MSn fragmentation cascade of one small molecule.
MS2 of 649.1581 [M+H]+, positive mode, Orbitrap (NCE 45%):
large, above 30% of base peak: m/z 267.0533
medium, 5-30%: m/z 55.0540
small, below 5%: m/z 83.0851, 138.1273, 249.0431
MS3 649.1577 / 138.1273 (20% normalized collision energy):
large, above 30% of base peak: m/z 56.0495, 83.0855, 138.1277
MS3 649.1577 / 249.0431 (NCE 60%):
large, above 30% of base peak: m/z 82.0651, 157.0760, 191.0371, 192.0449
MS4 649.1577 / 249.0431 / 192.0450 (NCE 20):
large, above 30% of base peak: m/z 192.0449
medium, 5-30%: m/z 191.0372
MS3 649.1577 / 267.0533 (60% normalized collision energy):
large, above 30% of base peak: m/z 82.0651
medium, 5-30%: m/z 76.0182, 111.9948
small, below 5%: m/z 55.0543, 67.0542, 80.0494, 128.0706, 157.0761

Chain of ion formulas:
C29H35Cl2N6O3S2+, minus C20H19Cl2N5O3S2 gives C9H16N+
C29H35Cl2N6O3S2+, minus C17H25ClN4OS2 gives C12H10ClN2O2+, minus C2HO2 gives C10H9ClN2+
C29H35Cl2N6O3S2+, minus C17H23ClN4S2 gives C12H12ClN2O3+
{"formula": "C29H34Cl2N6O3S2", "class": "Diazinanes / Piperazines", "name": "Avatrombopag", "smiles": "O=C(Nc1nc(-c2cc(Cl)cs2)c(N2CCN(C3CCCCC3)CC2)s1)c1cnc(N2CCC(C(=O)O)CC2)c(Cl)c1"}
